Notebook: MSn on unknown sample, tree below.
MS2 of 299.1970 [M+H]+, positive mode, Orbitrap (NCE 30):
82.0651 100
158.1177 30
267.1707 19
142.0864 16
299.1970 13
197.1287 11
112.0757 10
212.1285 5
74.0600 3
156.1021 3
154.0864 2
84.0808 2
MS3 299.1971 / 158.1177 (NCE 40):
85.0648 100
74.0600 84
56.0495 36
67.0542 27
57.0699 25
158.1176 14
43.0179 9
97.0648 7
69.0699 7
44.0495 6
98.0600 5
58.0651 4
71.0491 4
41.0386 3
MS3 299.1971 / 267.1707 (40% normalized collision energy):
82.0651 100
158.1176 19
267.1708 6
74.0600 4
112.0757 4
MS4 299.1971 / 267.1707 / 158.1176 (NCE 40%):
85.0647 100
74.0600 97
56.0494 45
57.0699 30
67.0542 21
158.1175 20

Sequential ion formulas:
C15H27N2O4+, minus C7H11NO2 gives C8H16NO2+
C15H27N2O4+, minus CH4O gives C14H23N2O3+, minus C6H7NO gives C8H16NO2+
Elemental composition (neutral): C15H26N2O4
Suggested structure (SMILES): CON1CCC(C(=O)N2CCOC(C3CCCO3)C2)CC1
